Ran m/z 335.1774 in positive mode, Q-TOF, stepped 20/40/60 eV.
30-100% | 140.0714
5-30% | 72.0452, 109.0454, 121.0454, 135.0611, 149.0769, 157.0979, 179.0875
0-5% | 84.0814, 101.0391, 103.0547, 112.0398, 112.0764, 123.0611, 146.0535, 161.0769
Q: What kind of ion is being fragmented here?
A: [M+H]+
Q: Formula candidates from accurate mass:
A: C10H25ClF2N6O2 (+1.7 ppm), C18H23FN2O3 (+2.6 ppm), C13H23F5N2O2 (+6.4 ppm); 40 CHNOPSFCl formulas within 10 ppm
Q: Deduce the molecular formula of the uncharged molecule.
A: C18H23FN2O3
Q: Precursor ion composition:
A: C18H24FN2O3+
Q: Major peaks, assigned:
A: 179.0875 C11H12FO+; 157.0979 C7H13N2O2+; 149.0769 C10H10F+; 121.0454 C8H6F+; 109.0454 C7H6F+
Q: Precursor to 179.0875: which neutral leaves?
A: C7H12N2O2
Q: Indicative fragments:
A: 109.0454 = fluorobenzyl
Q: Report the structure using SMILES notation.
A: CN(C)C(=O)C1CC1C(=O)NC1(c2ccc(F)cc2)CCOCC1
